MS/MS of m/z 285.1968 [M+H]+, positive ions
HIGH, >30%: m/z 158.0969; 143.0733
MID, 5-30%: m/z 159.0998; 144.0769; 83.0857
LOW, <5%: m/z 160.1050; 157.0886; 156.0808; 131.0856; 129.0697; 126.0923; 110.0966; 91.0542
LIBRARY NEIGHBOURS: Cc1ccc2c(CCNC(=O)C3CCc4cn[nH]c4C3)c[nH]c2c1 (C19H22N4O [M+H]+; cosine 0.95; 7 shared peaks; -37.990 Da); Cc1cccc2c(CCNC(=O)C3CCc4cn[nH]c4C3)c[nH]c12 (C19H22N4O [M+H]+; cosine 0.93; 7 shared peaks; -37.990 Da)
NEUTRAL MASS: 284.1889
FORMULA: C18H24N2O
PRECURSOR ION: C18H25N2O+
FRAGMENTS: 158.0969 C11H12N+; 157.0886 C11H11N+; 143.0733 C10H9N+; 83.0857 C6H11+
SMILES: CCC1(C(=O)NCCc2c[nH]c3cccc(C)c23)CCC1
INSTRUMENT: Bruker timsTOF Pro 2
COLLISION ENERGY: 40 eV
CCS: 165.4
